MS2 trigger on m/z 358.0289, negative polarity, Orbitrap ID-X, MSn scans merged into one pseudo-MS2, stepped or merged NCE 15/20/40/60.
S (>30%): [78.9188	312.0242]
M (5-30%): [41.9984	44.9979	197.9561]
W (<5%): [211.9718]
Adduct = [M+HCOO]-
Formula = C13H16BrNO3
Fragments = 312.0242 C13H15BrNO3-, 197.9561 C7H5BrNO-, 78.9188 Br-, 41.9984 CNO-
Diagnostic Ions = 78.9188 = bromide, 41.9984 = cyanate
Smiles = O=C(NCC1(O)CCOCC1)c1cccc(Br)c1
